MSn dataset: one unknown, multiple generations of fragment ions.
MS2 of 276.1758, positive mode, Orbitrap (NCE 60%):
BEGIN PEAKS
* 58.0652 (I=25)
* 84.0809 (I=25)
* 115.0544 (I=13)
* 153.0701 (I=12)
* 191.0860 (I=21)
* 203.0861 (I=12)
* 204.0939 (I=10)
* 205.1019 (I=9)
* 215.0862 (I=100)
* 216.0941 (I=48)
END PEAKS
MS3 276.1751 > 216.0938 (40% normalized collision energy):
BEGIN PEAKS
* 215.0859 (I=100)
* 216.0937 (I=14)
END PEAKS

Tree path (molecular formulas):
C20H22N+ -(C3H10N)-> C17H12+
Ion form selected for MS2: [M+H]+
Predicted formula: C20H21N
Give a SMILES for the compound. CN(C)CCC=C1c2ccccc2C=Cc2ccccc21
Known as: cyclobenzaprine
